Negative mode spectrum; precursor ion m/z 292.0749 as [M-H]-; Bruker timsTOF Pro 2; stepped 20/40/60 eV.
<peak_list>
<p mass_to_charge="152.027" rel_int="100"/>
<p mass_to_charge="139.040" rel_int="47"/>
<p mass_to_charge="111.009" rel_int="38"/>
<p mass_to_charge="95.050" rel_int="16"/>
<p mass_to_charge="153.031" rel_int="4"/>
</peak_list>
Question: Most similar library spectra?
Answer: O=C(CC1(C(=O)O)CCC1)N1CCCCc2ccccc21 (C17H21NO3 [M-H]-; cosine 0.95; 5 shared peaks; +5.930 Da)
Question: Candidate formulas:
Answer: C15H16ClNO3 (+1.0 ppm), C16H11F4N (-2.0 ppm), C11H17FNO5P (-2.3 ppm), C13H12FN3O4 (+3.4 ppm), C13H13ClFN5 (-7.4 ppm); 42 CHNOPSFCl formulas within 10 ppm
Question: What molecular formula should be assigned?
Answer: C15H16ClNO3
Question: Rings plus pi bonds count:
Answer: 8
Question: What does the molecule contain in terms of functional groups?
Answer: carboxylic acid, amide, benzene ring, aryl chloride
Question: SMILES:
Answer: O=C(CC1(C(=O)O)CCC1)N1CCc2ccc(Cl)cc21
